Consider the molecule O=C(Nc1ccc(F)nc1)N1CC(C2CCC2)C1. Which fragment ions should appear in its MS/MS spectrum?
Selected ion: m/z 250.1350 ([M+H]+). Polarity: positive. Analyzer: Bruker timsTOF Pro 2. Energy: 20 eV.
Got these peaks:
pic 112.1127 / 23
pic 139.0310 / 100
pic 250.1353 / 27
